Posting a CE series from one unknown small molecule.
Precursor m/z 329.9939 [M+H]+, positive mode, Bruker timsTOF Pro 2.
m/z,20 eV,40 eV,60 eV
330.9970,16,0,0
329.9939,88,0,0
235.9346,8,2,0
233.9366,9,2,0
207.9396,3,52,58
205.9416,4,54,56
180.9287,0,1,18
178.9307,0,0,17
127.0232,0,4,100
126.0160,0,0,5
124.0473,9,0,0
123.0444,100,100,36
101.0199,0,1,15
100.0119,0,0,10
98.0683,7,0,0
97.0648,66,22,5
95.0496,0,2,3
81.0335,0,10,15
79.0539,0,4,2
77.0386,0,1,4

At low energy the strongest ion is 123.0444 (C7H7O2+), but at high energy 127.0232 (C6H3F2N+) outgrows it.
FORMULA: C13H10BrF2NO2
SMILES: Cc1cc(C(=O)Nc2c(F)cc(F)cc2Br)c(C)o1
NAME: N-(2-bromo-4,6-difluorophenyl)-2,5-dimethylfuran-3-carboxamide
